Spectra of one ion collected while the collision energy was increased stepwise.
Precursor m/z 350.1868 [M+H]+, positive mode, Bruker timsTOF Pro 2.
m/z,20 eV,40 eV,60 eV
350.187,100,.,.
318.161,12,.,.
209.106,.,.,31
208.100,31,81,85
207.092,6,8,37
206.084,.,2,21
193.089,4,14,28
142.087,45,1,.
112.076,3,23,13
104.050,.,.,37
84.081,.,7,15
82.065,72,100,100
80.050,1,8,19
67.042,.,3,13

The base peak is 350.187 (C21H24N3O2+) when the collision energy is low and 82.065 (C5H8N+) when it is high.
- Product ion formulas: 318.161 C20H20N3O+; 208.100 C14H12N2+; 207.092 C14H11N2+; 206.084 C14H10N2+; 193.089 C14H11N+; 142.087 C7H12NO2+; 112.076 C6H10NO+; 104.050 C7H6N+
- Formula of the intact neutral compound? C21H23N3O2
- Resolved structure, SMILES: CON1CCC(C(=O)Nc2c(-c3ccccc3)[nH]c3ccccc23)CC1
